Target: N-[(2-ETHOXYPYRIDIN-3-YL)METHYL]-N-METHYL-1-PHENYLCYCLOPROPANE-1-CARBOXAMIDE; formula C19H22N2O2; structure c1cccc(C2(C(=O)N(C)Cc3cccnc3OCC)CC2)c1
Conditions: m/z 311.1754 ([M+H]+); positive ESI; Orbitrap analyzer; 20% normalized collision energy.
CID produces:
108.0441 100 C6H6NO+
110.0600 3 C6H8NO+
117.0697 15 C9H9+
136.0755 99 C8H10NO+
145.0645 7 C10H9O+
145.1009 2
176.1069 63 C11H14NO+
204.1381 9
238.1090 10 C15H14N2O+
240.1246 5 C15H16N2O+
283.1436 4 C17H19N2O2+
311.1752 55 C19H23N2O2+
